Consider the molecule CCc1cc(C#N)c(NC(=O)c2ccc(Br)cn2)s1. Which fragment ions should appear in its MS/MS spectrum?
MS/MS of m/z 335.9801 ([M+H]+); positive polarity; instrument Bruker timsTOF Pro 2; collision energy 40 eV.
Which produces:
strong (>30%): 155.9451 [C5H3BrN+]
medium (5-30%): 154.0326 [C7H8NOS+] 173.9554 183.9396 [C6H3BrNO+]
weak (<5%): 317.9703 [C13H9BrN3S+] 320.9582 [C12H8BrN3OS+]
Ion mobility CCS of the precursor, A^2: 170.4
